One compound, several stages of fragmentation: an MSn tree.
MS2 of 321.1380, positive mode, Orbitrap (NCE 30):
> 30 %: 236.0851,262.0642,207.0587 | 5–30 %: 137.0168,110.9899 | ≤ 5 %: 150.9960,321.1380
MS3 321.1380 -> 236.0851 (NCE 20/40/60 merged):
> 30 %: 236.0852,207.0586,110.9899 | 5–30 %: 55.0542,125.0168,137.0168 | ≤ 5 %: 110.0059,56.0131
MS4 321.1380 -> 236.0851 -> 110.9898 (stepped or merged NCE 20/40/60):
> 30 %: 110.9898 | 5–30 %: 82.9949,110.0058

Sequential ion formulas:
C15H21N4O2S+ -(C4H7NO)-> C11H14N3OS+
Adduct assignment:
[M+H]+
What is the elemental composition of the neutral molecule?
C15H20N4O2S
Molecular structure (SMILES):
CC(C)NC(=O)N1CCCC(c2nnc(-c3cccs3)o2)C1
